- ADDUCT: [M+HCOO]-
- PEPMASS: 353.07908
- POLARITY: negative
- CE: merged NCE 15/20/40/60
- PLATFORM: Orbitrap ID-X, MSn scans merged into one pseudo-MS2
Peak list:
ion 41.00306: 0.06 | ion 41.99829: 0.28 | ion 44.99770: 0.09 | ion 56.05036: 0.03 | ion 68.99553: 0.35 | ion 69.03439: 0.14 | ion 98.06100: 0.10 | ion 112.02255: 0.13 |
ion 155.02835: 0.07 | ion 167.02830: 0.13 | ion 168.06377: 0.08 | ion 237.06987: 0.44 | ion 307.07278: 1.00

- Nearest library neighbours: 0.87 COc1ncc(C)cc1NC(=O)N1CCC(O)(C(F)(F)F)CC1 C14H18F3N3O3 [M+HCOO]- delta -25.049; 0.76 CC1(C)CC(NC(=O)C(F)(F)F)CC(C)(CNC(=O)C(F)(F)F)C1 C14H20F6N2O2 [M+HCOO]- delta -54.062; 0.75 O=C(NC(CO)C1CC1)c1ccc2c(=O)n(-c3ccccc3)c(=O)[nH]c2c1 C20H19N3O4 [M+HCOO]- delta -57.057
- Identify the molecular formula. C12H15F3N2O2S
- What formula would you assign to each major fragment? 307.07278 C12H14F3N2O2S-, 237.06987 C11H13N2O2S-, 68.99553 CF3-
- Which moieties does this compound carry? alcohol; urea; piperidine; thiophene; trifluoromethyl
- Canonical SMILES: Cc1cscc1NC(=O)N1CCC(O)(C(F)(F)F)CC1
